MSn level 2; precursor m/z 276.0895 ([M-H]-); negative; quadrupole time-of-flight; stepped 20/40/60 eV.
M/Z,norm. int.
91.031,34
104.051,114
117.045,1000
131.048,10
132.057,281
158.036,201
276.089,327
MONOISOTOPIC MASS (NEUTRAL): 277.0964. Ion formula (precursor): C15H10N5O-. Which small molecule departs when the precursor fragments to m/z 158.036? C7H6N2. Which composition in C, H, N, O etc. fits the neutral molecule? C15H11N5O. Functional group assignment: amide, benzene ring, pyridine, pyrazole. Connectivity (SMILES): O=C(Nc1ccc2c[nH]nc2c1)c1cnn2ccccc12. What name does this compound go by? N-(2H-indazol-6-yl)pyrazolo[1,5-a]pyridine-3-carboxamide.
